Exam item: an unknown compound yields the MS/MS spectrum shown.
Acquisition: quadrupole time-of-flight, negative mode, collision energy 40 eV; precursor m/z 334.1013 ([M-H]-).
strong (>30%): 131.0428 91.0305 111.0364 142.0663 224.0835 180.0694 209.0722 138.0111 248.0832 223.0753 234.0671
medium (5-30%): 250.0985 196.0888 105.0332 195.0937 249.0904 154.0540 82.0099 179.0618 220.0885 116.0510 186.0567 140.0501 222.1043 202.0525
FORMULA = C16H15F2N3O3
SMILES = Cn1ncc(C(=O)Nc2ccc(C3CC3C(=O)O)cc2)c1C(F)F
NAME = rac-(1R,2R)-2-{4-[5-(difluoromethyl)-1-methyl-1H-pyrazole-4-amido]phenyl}cyclopropane-1-carboxylic acid
